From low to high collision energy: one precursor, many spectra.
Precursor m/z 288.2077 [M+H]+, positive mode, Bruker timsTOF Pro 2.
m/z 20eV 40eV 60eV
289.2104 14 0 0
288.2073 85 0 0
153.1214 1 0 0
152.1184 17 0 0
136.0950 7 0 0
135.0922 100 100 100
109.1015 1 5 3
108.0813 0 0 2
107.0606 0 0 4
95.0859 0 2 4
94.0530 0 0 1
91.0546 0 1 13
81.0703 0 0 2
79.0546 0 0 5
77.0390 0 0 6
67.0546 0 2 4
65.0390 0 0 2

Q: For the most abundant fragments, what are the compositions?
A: 152.1184 C8H14N3+, 135.0922 C8H11N2+, 91.0546 C7H7+
Q: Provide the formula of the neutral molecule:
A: C17H25N3O
Q: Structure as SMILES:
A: C1CCn2nc(CNC(=O)CC3CC4CCC3C4)cc2C1
Q: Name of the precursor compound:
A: 2-{bicyclo[2.2.1]heptan-2-yl}-N-({4H,5H,6H,7H-pyrazolo[1,5-a]pyridin-2-yl}methyl)acetamide
